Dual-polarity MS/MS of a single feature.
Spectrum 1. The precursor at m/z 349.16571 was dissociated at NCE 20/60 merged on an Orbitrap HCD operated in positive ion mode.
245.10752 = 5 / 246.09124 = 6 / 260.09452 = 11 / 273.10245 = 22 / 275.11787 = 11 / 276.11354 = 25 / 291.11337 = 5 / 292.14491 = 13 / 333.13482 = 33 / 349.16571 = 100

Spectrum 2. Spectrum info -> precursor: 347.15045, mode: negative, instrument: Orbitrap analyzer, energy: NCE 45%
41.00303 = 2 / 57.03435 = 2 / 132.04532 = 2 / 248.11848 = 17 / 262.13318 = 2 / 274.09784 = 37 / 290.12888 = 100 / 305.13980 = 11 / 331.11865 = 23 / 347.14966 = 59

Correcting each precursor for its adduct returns 348.1584 from 349.16571 as [M+H]+; 348.1577 from 347.15045 as [M-H]-.
- Which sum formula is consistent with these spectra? C20H20N4O2
- What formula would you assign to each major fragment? from the [M-H]- precursor, 331.11865 C19H15N4O2-; 305.13980 C18H17N4O-; 290.12888 C18H16N3O-; 274.09784 C17H12N3O-; 248.11848 C16H14N3-
- Chemical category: Bipyridines and oligopyridines
- Structure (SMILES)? CCc1c(-c2ccc(C(=O)NC)nc2)cnc(N)c1-c1ccc(O)cc1
